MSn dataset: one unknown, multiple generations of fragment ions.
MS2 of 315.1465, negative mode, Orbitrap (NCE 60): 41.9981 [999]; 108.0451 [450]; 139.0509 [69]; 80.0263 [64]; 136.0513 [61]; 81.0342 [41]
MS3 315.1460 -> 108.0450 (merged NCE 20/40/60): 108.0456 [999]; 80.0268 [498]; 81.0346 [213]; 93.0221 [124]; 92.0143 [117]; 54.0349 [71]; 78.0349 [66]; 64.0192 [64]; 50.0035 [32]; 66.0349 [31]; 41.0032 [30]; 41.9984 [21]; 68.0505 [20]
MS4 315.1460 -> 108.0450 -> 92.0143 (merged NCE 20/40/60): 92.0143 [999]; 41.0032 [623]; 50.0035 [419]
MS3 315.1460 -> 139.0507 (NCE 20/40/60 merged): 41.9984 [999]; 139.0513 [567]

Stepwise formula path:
C16H19N4O3- -(C10H13N3O2)-> C6H6NO- -(CH4)-> C5H2NO-
C16H19N4O3- -(C10H12N2O)-> C6H7N2O2-
{"adduct": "[M-H]-", "formula": "C16H20N4O3", "smiles": "CC(C)C(NC(=O)c1cccc(=O)n1C)c1nc(C2CC2)no1"}
